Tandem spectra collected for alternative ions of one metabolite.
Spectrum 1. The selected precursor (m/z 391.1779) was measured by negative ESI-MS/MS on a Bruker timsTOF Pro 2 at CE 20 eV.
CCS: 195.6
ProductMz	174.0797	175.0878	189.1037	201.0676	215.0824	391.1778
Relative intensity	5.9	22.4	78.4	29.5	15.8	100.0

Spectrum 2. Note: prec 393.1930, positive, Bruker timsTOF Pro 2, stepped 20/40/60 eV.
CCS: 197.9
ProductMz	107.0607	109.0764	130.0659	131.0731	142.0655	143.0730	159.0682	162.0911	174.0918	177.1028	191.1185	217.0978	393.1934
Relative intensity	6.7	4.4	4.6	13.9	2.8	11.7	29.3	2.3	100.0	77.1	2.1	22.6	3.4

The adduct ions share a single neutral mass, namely 392.1852 from 391.1779 as [M-H]-, 392.1857 from 393.1930 as [M+H]+.
Q: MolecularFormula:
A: C22H24N4O3
Q: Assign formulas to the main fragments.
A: from the [M+H]+ precursor, 217.0978 C12H13N2O2+; 177.1028 C10H13N2O+; 174.0918 C11H12NO+; 143.0730 C10H9N+; 131.0731 C9H9N+
Q: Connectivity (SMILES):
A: COc1ccc2[nH]cc(CCNC(=O)Nc3ccc(NC(=O)C4CC4)cc3)c2c1
Q: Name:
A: N-[4-({[2-(5-methoxy-1H-indol-3-yl)ethyl]carbamoyl}amino)phenyl]cyclopropanecarboxamide
